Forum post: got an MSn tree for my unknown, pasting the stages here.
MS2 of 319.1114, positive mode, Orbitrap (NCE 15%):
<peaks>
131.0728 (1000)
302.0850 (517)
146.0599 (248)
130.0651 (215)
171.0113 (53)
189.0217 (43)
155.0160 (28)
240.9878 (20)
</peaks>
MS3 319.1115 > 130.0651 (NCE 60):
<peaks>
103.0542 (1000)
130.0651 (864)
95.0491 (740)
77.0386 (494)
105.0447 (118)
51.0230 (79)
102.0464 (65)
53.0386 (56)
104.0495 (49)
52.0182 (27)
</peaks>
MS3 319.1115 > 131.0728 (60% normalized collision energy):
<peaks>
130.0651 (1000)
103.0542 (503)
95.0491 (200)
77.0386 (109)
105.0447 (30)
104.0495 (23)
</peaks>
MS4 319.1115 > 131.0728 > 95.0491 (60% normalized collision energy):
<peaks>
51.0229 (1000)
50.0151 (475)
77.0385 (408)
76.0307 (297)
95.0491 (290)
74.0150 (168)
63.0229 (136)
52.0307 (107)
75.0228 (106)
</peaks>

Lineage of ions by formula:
C16H19N2O3S+ -(C7H11NO3S)-> C9H8N+
C16H19N2O3S+ -(C7H10NO3S)-> C9H9N+
What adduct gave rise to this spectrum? [M+H]+
Based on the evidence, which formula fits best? C16H18N2O3S
Please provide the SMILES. c12ccccc1C(N)C(NS(=O)(=O)c1ccccc1OC)C2
